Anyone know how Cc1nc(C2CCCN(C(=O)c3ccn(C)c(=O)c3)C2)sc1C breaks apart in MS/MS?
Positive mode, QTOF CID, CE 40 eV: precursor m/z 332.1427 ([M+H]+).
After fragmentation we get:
332.1434 5
182.0813 5
180.0847 100
178.0691 3
168.0839 3
167.0768 5
165.0612 23
164.0532 5
154.0691 3
151.0455 3
140.0531 4
136.0397 29
126.0374 4
108.0448 14
87.0265 3
80.0498 12
Collision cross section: 178.7
